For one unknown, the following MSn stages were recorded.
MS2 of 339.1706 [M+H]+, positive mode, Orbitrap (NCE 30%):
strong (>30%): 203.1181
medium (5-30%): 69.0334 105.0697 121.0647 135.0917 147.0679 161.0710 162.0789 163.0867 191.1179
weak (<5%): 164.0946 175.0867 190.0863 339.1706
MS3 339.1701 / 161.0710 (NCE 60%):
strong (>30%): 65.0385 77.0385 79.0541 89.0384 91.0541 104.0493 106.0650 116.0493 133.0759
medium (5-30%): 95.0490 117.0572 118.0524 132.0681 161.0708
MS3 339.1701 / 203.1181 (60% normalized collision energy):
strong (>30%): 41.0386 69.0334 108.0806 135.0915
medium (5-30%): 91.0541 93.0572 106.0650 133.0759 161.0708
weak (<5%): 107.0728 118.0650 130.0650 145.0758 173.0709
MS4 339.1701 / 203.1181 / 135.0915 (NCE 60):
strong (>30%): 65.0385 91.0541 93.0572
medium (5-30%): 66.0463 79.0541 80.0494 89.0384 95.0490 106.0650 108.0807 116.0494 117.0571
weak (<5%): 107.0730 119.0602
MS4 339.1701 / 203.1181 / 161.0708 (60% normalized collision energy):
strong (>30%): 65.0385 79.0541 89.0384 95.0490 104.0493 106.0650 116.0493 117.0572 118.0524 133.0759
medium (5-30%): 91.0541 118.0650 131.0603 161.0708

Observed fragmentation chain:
C20H23N2O3+, minus C11H14O2 gives C9H9N2O+
C20H23N2O3+, minus C8H8O2 gives C12H15N2O+, minus C4H4O gives C8H11N2+
C20H23N2O3+, minus C8H8O2 gives C12H15N2O+, minus C3H6 gives C9H9N2O+
State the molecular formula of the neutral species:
C20H22N2O3
What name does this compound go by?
N-(2-methyl-5-{[(2-methylphenoxy)acetyl]amino}phenyl)cyclopropanecarboxamide
Elucidated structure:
Cc1ccc(NC(=O)COc2ccccc2C)cc1NC(=O)C1CC1
